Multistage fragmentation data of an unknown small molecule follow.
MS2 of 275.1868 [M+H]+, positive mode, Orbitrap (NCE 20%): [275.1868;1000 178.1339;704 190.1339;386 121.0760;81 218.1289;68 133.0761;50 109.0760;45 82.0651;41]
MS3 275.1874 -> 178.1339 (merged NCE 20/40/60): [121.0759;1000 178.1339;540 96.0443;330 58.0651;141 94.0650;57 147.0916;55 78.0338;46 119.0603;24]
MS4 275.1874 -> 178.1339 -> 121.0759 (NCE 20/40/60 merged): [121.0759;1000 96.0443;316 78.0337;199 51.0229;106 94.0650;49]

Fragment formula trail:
C15H23N4O+ -(C5H7NO)-> C10H16N3+ -(C3H7N)-> C7H9N2+
State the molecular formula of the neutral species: C15H22N4O
SMILES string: C(=O)(NCc1cccnc1N1CCN(C)CC1)C1CC1
